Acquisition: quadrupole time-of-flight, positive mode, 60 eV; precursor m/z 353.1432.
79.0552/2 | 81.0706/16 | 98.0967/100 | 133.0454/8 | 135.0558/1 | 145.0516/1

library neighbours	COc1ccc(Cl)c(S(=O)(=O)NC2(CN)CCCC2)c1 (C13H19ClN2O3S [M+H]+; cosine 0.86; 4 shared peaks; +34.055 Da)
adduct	[M+H]+
formula	C18H22ClFN2O2
fragments	133.0454 C9H6F+; 98.0967 C6H12N+; 81.0706 C6H9+
smiles	CC(=O)NC(CC1CCC1)C(=O)NC1CC1c1ccc(Cl)c(F)c1
name	(2R)-N-[(1R,2S)-2-(4-chloro-3-fluorophenyl)cyclopropyl]-3-cyclobutyl-2-acetamidopropanamide
